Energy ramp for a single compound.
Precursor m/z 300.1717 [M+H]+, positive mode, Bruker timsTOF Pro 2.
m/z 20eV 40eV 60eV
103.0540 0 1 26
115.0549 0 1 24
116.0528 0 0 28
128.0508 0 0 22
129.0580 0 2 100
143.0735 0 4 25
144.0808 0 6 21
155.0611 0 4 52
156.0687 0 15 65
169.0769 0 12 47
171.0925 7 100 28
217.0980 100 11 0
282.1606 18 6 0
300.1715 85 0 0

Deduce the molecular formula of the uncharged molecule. C17H21N3O2. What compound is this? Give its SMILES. CN(C)c1cc(C(=O)N2CCCC2CO)nc2ccccc12. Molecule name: [(2S)-1-[4-(dimethylamino)quinoline-2-carbonyl]pyrrolidin-2-yl]methanol.
